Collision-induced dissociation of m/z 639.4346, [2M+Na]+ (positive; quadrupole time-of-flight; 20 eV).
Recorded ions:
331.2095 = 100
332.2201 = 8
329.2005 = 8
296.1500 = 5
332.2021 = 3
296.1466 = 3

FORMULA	C16H28N4O2
